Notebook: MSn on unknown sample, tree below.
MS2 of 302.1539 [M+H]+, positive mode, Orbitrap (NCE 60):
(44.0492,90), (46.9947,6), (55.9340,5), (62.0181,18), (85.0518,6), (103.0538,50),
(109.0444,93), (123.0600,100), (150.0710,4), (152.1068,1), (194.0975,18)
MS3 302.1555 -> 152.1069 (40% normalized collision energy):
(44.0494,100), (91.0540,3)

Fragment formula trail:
C18H21FNO2+ -(C9H7FO)-> C9H14NO+
1. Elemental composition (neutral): C18H20FNO2
2. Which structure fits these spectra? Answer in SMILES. C(COc1ccc(C)cc1)NC(=O)CCc1ccccc1F
